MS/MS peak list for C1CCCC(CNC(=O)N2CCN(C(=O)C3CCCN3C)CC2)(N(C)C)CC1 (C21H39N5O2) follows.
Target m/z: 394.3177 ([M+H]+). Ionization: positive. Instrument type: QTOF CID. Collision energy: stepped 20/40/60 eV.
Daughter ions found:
#M/Z	rel_int	assignment
82.065	4	C5H8N+
84.081	100	C5H10N+
197.165	18	C11H21N2O+
198.162	13	C10H20N3O+
349.260	31	C19H33N4O2+
394.319	67	C21H40N5O2+
